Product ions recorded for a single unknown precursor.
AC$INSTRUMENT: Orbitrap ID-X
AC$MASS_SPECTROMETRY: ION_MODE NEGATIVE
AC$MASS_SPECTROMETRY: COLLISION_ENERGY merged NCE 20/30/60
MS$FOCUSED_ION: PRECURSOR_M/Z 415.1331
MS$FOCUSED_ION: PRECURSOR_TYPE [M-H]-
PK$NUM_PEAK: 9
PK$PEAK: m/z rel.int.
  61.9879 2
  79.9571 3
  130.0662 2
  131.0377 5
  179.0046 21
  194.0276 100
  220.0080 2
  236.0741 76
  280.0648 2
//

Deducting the [M-H]- adduct from the precursor gives 415.1331 + 1.0073 = 416.1404 Da.
98 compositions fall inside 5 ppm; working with C21H24N2O5S (-0.5 ppm; RDBE 11).
Fragments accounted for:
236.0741 C12H14NO2S-, loss of C9H9NO3
194.0276 C9H8NO2S-, loss of C12H15NO3
179.0046 C8H5NO2S-, loss of C13H18NO3
131.0377 C8H5NO-, loss of C13H18NO4S
79.9571 O3S-, loss of C21H23N2O2
Everything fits CCCn1cc(S(=O)(=O)CC(=O)Nc2ccc(OC)cc2OC)c2ccccc21, a C21H24N2O5S molecule.
